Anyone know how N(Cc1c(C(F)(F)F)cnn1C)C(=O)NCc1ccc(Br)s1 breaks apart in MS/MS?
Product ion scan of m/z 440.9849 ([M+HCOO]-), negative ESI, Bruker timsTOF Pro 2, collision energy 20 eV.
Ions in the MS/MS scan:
strong (>30%): 315.055 394.980
medium (5-30%): 78.919
CCS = 186.7
